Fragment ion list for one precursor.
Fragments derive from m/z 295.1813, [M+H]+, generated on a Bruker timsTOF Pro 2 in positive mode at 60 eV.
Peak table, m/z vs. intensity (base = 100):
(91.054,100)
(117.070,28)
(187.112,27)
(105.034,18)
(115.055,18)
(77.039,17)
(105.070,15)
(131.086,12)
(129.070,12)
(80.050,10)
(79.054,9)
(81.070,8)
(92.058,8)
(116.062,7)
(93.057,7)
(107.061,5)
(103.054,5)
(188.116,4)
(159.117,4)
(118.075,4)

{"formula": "C19H22N2O", "groups": "amide, benzene ring, pyridine", "smiles": "C1CCCCC1c1ccc(C(=O)NCc2ccncc2)cc1"}
